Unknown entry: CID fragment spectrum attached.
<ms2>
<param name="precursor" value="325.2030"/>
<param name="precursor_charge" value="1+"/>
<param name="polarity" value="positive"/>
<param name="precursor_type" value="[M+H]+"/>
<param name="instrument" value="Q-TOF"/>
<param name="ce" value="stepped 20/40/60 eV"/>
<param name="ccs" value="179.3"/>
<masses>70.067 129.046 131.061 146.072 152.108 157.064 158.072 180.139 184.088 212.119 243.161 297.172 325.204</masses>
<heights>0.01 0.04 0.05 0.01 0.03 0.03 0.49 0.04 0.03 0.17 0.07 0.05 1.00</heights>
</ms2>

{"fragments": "297.172 C17H21N4O+; 243.161 C14H19N4+; 212.119 C13H14N3+; 180.139 C11H18NO+; 158.072 C9H8N3+; 152.108 C9H14NO+; 131.061 C8H7N2+; 129.046 C8H5N2+", "formula": "C19H24N4O", "smiles": "CN(C(=O)C1CCC1)C1CCN(c2ncnc3ccccc23)CC1"}
